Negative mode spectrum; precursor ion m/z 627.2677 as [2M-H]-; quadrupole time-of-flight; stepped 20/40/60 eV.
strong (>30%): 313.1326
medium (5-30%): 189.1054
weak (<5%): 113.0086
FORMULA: C16H18N4O3
SMILES: c1ccncc1C1(C(=O)Nc2ccn(CC(=O)O)n2)CCCC1
